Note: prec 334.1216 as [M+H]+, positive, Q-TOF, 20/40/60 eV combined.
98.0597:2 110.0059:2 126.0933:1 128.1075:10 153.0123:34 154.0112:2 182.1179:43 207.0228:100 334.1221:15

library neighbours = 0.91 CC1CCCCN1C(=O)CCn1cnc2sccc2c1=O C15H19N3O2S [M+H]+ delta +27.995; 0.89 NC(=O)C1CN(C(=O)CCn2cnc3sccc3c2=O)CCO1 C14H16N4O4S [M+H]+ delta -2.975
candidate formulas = C16H19N3O3S (-1.2 ppm), C11H22F3N3OS2 (-3.9 ppm), C14H18F3N3OS (+6.2 ppm), C11H17ClFN7O2 (+8.1 ppm); 66 CHNOPSFCl formulas within 10 ppm
formula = C16H19N3O3S
fragments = 207.0228 C9H7N2O2S+, 182.1179 C10H16NO2+, 153.0123 C6H5N2OS+, 128.1075 C7H14NO+
smiles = O=C(CCn1cnc2sccc2c1=O)N1CCOC2CCCC21
name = 3-(3-{octahydrocyclopenta[b][1,4]oxazin-4-yl}-3-oxopropyl)-3H,4H-thieno[2,3-d]pyrimidin-4-one
